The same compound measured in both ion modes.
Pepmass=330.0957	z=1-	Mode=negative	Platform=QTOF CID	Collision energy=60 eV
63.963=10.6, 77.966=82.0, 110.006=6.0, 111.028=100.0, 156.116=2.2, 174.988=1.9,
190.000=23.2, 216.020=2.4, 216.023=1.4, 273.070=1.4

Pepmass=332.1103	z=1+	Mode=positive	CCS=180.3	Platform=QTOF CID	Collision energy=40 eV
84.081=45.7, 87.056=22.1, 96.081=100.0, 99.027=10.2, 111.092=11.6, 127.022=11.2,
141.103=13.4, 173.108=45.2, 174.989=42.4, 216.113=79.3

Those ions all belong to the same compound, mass 331.1030 from 330.0957 as [M-H]-, 331.1030 from 332.1103 as [M+H]+.
{"formula": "C13H21N3O3S2", "fragments": "from the [M-H]- precursor, 190.000 C6H8NO2S2-, 111.028 C6H7S-, 77.966 NO2S-, 63.963 O2S-", "smiles": "CCc1ccc(S(=O)(=O)NC2CCN(CC(N)=O)CC2)s1", "name": "2-[4-(5-ethylthiophene-2-sulfonamido)piperidin-1-yl]acetamide"}
